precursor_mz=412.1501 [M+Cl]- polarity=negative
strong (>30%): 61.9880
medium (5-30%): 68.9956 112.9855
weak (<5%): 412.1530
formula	C21H25F2NO3
precursor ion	C21H25ClF2NO3-
smiles	CC(C)Oc1ccc(C(O)CNC(=O)CC(C)c2ccc(F)cc2F)cc1
instrument	Orbitrap ID-X, MSn scans merged into one pseudo-MS2
collision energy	stepped or merged NCE 15/20/40/60
